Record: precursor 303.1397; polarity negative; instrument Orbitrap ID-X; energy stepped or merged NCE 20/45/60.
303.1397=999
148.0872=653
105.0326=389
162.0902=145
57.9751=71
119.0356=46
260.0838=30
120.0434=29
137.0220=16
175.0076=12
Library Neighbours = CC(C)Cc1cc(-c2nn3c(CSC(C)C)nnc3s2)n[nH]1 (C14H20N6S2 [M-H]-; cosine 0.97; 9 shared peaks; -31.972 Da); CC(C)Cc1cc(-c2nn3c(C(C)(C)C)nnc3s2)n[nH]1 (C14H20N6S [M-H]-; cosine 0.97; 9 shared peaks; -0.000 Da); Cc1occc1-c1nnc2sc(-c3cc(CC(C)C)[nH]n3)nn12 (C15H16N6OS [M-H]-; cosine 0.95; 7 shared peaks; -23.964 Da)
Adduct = [M-H]-
Neutral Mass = 304.1470
Candidate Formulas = C14H20N6S (-0.1 ppm), C12H22FN4O2P (+1.8 ppm), C13H24F4OS (-4.7 ppm); 16 CHNOPSFCl formulas within 5 ppm
Formula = C14H20N6S
Groups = pyrazole
Smiles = CC(C)Cc1cc(-c2nn3c(CC(C)C)nnc3s2)n[nH]1
Name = 3-isobutyl-6-(3-isobutyl-1H-pyrazol-5-yl)[1,2,4]triazolo[3,4-b][1,3,4]thiadiazole
